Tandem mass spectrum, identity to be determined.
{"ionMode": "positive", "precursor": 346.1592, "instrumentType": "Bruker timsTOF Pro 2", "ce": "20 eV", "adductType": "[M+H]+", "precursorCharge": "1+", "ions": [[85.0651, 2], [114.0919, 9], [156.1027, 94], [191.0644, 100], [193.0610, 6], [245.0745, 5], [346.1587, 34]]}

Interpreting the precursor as [M+H]+ gives M = 346.1592 - 1.0073, i.e. 345.1519 Da.
Mass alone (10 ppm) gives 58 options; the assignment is C18H23N3O2S, error +2.4 ppm, RDBE 9.
Top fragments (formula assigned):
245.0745 C13H13N2OS+, loss of C5H11NO
191.0644 C10H11N2S+, loss of C8H13NO2
156.1027 C8H14NO2+, loss of C10H10N2S
114.0919 C6H12NO+, loss of C12H12N2OS
These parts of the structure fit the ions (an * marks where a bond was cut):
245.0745 *CCC(=O)Nc1cccc(-c2nc(C)cs2)c1
191.0644 *Nc1cccc(-c2nc(C)cs2)c1
156.1027 *C(=O)CCNC(=O)C(C)(C)C
114.0919 *CNC(=O)C(C)(C)C
Pretty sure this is Cc1csc(-c2cccc(NC(=O)CCNC(=O)C(C)(C)C)c2)n1 - formula checks out as C18H23N3O2S.
Closely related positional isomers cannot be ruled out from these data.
